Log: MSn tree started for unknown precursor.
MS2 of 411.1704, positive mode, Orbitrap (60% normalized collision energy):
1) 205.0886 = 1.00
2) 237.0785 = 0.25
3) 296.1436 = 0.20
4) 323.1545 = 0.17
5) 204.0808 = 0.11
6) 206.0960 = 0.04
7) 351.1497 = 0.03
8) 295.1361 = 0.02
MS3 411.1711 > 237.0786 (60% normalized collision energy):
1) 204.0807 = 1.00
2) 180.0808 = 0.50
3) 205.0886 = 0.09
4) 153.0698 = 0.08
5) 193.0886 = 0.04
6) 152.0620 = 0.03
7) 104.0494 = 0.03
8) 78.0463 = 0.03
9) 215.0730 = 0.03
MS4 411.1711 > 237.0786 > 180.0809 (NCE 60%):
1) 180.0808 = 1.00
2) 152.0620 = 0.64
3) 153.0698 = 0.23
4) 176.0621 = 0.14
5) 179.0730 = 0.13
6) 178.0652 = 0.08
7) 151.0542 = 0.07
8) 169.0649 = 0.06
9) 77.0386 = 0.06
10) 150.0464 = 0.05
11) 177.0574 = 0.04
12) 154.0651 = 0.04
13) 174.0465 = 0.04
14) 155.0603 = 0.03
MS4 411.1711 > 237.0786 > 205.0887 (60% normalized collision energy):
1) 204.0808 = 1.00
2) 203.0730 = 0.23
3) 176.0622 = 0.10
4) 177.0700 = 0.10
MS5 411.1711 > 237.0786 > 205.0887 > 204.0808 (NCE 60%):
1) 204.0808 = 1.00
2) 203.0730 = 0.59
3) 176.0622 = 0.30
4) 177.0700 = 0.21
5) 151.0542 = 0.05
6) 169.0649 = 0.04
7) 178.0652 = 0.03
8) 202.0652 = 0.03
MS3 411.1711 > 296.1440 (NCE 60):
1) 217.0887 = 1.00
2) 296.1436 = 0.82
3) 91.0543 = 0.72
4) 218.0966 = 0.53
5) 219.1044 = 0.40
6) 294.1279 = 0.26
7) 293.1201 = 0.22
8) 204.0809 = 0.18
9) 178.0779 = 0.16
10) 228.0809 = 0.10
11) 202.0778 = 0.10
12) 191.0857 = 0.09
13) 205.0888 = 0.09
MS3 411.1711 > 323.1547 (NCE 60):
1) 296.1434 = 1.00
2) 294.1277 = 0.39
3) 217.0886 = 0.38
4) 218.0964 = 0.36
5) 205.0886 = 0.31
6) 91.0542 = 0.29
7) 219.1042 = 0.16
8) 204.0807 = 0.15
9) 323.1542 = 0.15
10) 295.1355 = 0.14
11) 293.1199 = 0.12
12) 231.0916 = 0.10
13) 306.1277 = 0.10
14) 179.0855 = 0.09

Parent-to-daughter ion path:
C26H23N2O3+ -(C3H4O3)-> C23H19N2+
Precursor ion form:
[M+H]+
MolecularFormula:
C26H22N2O3
Chemical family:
Carboxylic acids and derivatives / Amino acids, peptides, and analogues
Best-matching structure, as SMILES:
COC(=O)C(Cc1ccccc1)NC(=O)c1cc(-c2ccccc2)nc2ccccc12
